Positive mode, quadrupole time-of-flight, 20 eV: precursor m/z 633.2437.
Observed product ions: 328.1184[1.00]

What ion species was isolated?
[2M+Na]+
Neutral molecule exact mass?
305.1277
Formula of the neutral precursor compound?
C17H15N5O
